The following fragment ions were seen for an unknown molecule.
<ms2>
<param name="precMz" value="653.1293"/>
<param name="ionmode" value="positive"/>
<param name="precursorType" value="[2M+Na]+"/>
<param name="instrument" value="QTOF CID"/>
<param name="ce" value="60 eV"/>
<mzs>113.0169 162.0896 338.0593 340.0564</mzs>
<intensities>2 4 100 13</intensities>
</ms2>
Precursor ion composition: C28H36Cl2N2NaO6S2+
Annotate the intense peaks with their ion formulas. 162.0896 C8H13NNaO+
Formula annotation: C14H18ClNO3S
What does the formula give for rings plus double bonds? 6
Identify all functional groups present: carboxylic acid, amide, piperidine, thiophene, aryl chloride
What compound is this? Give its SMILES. Cc1csc(C(=O)N2CCCCC2CCC(=O)O)c1Cl
